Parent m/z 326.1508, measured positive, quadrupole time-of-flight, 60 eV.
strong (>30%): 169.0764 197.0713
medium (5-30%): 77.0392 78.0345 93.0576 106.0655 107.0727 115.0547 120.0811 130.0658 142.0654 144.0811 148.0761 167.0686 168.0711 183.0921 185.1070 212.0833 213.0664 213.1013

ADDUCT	[M+H]+
FORMULA	C18H19N3O3
SMILES	c1cccc(N(C)c2ccc(C(=O)N3CCCC3C(=O)O)cn2)c1
